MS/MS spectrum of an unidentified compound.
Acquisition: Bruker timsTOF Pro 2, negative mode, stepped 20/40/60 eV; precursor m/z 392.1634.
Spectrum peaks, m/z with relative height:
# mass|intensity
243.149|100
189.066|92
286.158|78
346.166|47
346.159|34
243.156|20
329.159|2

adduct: [M+HCOO]-
neutral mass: 347.1667
precursor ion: C19H26N3O4S-
fragments: 346.159 C18H24N3O2S-; 243.149 C15H19N2O-; 189.066 C10H9N2O2-
neutral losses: CH2O2 (formic acid from the adduct) to 346.159
formula: C18H25N3O2S
rdbe: 8
groups: amide, urea, thioether, benzene ring
smiles: NC(=O)NC(Cc1ccccc1)C(=O)N1CCSC2CCCCC21
name: [1-(octahydro-2H-1,4-benzothiazin-4-yl)-1-oxo-3-phenylpropan-2-yl]urea
